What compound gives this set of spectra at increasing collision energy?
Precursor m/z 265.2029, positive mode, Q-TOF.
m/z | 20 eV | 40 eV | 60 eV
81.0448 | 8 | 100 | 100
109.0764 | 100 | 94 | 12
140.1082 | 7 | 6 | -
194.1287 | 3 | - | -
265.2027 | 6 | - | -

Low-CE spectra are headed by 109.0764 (C6H9N2+); high-CE spectra are headed by 81.0448 (C4H5N2+).
{"adduct": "[M+H]+", "fragments": "109.0764 C6H9N2+; 81.0448 C4H5N2+", "formula": "C14H24N4O", "smiles": "CCn1nccc1CN1CCN(C(C)=O)CC1(C)C"}
